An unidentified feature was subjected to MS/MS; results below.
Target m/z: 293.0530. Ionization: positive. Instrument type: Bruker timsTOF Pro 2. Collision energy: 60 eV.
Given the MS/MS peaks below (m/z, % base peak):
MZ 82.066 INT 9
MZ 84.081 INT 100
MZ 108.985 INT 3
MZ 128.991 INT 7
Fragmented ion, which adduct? [M+H]+. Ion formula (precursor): C11H15ClFN2O2S+. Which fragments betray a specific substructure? 84.081 = tetrahydropyridinium (piperidine type). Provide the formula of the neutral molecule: C11H14ClFN2O2S. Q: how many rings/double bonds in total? 5. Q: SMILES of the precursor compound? O=S(=O)(NC1CCCNC1)c1cc(F)ccc1Cl.
